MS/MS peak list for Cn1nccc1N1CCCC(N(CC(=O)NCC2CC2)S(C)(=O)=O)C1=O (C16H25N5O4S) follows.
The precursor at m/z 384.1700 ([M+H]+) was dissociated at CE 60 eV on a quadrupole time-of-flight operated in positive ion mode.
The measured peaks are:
30-100%: m/z 110.072 150.103 165.114 177.115 193.109
5-30%: m/z 82.066 148.088 205.109
Collision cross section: 188.9
